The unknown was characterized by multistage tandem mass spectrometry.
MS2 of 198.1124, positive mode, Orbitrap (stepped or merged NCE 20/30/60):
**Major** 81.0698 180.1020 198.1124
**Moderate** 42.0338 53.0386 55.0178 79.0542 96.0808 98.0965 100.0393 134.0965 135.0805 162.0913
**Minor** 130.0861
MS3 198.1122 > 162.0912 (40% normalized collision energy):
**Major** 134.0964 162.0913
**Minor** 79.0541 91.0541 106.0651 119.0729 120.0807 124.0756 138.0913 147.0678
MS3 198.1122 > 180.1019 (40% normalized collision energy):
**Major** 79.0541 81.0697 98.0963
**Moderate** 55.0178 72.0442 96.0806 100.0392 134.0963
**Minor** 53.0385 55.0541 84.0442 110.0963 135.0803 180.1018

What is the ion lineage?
C10H16NO3+ -(H4O2)-> C10H12NO+
C10H16NO3+ -(H2O)-> C10H14NO2+
Note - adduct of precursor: [M+H]+
Composition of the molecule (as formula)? C10H15NO3
Structure, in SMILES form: CC(C)(C)c1cnc(CCC(=O)O)o1
